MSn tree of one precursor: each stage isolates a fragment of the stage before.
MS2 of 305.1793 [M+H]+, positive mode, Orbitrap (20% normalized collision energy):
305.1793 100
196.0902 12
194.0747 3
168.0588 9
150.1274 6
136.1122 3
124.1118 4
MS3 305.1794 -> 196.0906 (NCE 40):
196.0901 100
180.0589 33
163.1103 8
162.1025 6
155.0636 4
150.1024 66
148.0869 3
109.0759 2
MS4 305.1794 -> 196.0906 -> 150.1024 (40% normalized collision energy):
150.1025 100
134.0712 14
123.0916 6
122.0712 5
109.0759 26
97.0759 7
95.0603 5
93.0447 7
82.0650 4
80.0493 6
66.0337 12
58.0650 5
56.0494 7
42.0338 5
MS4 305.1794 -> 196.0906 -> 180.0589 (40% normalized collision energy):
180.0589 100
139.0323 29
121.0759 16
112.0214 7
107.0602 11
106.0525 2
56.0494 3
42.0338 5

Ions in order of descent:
C16H25N4S+ -(C7H11N)-> C9H14N3S+ -(CH2S)-> C8H12N3+
C16H25N4S+ -(C7H11N)-> C9H14N3S+ -(CH4)-> C8H10N3S+
- Candidate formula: C16H24N4S
- Structure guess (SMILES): S(C)c1nc(C)cc(N2CC(N3CC4CCCC4C3)C2)n1
- What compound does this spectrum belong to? 4-methyl-2-(methylsulfanyl)-6-(3-{octahydrocyclopenta[c]pyrrol-2-yl}azetidin-1-yl)pyrimidine
